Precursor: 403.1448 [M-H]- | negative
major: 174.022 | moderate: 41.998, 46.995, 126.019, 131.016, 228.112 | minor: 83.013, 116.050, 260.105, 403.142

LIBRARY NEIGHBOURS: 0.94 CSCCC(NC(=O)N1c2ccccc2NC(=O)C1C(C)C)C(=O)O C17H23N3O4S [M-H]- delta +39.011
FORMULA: C19H24N4O4S
SMILES: CSCCC(NC(=O)N1CCN(C(=O)c2c[nH]c3ccccc23)CC1)C(=O)O
INSTRUMENT: Orbitrap ID-X
COLLISION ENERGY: NCE 20/30/60 merged
